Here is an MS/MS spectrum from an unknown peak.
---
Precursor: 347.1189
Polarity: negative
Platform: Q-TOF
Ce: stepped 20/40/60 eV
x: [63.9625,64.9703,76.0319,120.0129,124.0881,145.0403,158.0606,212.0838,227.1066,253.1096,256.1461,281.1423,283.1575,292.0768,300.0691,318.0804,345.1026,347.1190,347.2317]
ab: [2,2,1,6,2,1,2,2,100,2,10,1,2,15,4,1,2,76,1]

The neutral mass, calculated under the [M-H]- assumption, is 347.1189 + 1.0073 = 348.1262 Da.
Candidate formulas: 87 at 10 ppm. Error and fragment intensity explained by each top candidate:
C16H20N4O3S +1.6 ppm, 100%
C14H25N2O4PS -3.1 ppm, 100%
C12H24F3N2O2PS +3.9 ppm, 99%
C10H21N8O2PS +4.6 ppm, 100%
Rather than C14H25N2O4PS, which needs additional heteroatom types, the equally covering C16H20N4O3S is selected (+1.6 ppm, RDBE 9).
Explained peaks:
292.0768 C13H14N3O3S-, loss of C3H5N
120.0129 C3H6NO2S-, loss of C13H13N3O
Likely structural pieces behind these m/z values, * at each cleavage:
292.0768 *S(=O)(=O)c1cccc(C(=O)Nc2c(C)c(C)nn2C)c1
120.0129 *S(=O)(=O)NC1CC1
Output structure Cc1nn(C)c(NC(=O)c2cccc(S(=O)(=O)NC3CC3)c2)c1C, formula C16H20N4O3S.
